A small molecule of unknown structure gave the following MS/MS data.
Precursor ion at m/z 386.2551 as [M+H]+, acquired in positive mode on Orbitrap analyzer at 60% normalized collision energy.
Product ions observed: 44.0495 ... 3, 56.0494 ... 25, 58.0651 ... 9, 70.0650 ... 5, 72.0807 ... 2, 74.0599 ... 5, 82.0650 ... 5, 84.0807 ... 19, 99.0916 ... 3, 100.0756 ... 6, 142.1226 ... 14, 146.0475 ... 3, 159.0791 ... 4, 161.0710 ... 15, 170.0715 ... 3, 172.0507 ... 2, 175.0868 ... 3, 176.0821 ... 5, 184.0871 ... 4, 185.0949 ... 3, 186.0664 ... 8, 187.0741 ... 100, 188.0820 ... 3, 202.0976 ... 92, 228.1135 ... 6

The [M+H]+ assignment implies a neutral mass of 386.2551 - 1.0073 = 385.2478 Da.
The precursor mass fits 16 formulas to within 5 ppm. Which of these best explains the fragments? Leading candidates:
C21H31N5O2 +0.1 ppm, 100%
C12H33FN9O2P -0.2 ppm, 69%
C13H35N7O4S +1.8 ppm, 56%
C16H32ClN9 +2.3 ppm, 89%
C16H31F4N5O +3.5 ppm, 58%
C21H31N5O2 explains m/z 142.1226 as C8H16NO+, a fragment for which C16H32ClN9 has no subformula.
Formula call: C21H31N5O2 | +0.1 ppm | RDBE 9
Can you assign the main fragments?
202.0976 C11H12N3O+, loss of C10H20N2O
187.0741 C10H9N3O+, loss of C11H23N2O
161.0710 C9H9N2O+, loss of C12H23N3O
84.0807 C5H10N+, loss of C16H22N4O2
56.0494 C3H6N+, loss of C18H26N4O2
Here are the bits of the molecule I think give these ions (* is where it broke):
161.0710 *c1ncnc2cccc(OC)c12
56.0494 *N(*)C(C)C
Compound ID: 5-methoxy-4-(4-{[4-(propan-2-yl)morpholin-2-yl]methyl}piperazin-1-yl)quinazoline; molecular formula C21H31N5O2; SMILES COc1cccc2ncnc(N3CCN(CC4CN(C(C)C)CCO4)CC3)c12
